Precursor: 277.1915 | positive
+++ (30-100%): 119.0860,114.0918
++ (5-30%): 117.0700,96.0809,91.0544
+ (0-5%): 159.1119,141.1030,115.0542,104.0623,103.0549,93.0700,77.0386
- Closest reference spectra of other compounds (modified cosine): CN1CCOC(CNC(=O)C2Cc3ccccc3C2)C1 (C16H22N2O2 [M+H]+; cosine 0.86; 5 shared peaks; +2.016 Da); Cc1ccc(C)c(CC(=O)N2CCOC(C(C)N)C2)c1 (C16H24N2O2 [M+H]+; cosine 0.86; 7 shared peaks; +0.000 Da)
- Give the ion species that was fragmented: [M+H]+
- Assigned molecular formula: C16H24N2O2
- Characteristic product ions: 91.0544 = benzyl/tropylium
- What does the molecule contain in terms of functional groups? amide, alcohol, tertiary amine, benzene ring, piperidine
- Give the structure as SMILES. Cc1ccccc1C(C)NC(=O)CN1CCC(O)CC1
- Instrument: Bruker timsTOF Pro 2
- Energy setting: 40 eV
- CCS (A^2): 172.7
